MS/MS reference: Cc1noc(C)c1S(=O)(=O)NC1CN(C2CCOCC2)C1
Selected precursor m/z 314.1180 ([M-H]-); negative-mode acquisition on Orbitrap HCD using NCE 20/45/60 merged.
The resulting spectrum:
strong (>30%): 314.117 [C13H20N3O4S-]
medium (5-30%): 201.033 [C7H9N2O3S-] 63.962 [O2S-] 64.970 [HO2S-]
weak (<5%): 219.080 [C8H15N2O3S-] 105.996 [C2H4NO2S-] 95.061 [C5H7N2-]
